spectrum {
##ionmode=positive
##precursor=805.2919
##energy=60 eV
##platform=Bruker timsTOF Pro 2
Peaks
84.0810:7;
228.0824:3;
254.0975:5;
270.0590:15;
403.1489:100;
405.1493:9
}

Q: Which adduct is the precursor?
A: [2M+H]+
Q: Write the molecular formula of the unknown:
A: C21H23FN2O3S
Q: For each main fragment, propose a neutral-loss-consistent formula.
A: 403.1489 C21H24FN2O3S+, 270.0590 C12H13FNO3S+, 254.0975 C16H13FNO+, 228.0824 C14H11FNO+, 84.0810 C5H10N+
Q: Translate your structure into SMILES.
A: O=C(c1ccc(F)c(S(=O)(=O)N2CCCCC2)c1)N1CCCc2ccccc21
